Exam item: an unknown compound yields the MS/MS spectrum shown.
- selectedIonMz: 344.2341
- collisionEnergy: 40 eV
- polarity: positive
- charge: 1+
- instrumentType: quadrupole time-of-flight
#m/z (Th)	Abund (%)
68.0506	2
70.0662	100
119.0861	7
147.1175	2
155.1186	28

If [M+H]+ is correct, the neutral compound is 344.2341 - 1.0073 = 343.2268 Da.
Candidate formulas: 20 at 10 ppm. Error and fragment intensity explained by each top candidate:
C17H30FN3O3 -0.9 ppm, 100%
C20H29N3O2 +2.5 ppm, 100%
C13H26FN9O +7.0 ppm, 100%
C17H33N3O2S -7.4 ppm, 100%
Tie-break: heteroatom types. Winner C20H29N3O2 (+2.5 ppm, RDBE 8); runner-up C17H30FN3O3 needs more element kinds.
Assign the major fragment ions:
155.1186 C8H15N2O+, loss of C12H15NO
119.0861 C9H11+, loss of C11H19N3O2
70.0662 C4H8N+, loss of C16H22N2O2; pyrrolinium (proline/pyrrolidine immonium)
Fragmentation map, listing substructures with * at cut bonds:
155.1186 *N1CCCC1C(=O)NC1CC1
119.0861 *Cc1ccc(C)cc1C
70.0662 *C1CCCN1*
Assigned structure Cc1ccc(CC(C)NC(=O)N2CCCC2C(=O)NC2CC2)c(C)c1; molecular formula C20H29N3O2.
